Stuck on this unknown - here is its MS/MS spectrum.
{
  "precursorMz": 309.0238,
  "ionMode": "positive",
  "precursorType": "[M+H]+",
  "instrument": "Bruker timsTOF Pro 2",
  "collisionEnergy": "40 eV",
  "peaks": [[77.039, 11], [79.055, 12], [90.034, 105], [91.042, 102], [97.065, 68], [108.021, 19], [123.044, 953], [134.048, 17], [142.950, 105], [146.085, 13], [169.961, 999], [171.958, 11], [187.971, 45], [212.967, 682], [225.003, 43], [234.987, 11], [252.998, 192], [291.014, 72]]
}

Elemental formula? C13H13BrN2O2. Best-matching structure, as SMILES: CCc1ccc(C(=O)Nc2ncc(C)cc2Br)o1.
